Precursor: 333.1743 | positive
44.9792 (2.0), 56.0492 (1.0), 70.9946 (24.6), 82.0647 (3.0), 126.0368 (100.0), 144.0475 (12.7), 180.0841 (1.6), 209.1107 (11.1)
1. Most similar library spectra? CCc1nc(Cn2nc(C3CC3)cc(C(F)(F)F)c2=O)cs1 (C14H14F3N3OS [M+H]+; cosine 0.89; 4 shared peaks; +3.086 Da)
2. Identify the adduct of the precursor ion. [M+H]+
3. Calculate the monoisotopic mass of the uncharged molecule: 332.1671
4. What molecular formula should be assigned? C17H24N4OS
5. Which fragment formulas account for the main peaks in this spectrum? 209.1107 C11H17N2S+; 126.0368 C6H8NS+; 82.0647 C5H8N+
6. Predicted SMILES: CCc1nc(CN2CCCCC2c2nnc(C3CCC3)o2)cs1
7. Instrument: Orbitrap ID-X
8. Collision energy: 60% (normalized)
